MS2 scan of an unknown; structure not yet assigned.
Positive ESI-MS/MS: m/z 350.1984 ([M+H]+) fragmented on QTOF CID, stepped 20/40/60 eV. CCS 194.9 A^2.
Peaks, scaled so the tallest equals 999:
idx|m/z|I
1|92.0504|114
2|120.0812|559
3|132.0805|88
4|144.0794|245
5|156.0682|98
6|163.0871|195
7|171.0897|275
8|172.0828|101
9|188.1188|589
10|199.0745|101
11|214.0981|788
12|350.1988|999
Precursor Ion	C20H24N5O+
Formula	C20H23N5O
Groups	urea; benzene ring; pyridine; pyrazole
Smiles	Cc1cccc(-n2ncc(NC(=O)NC(C)Cc3cccnc3)c2C)c1
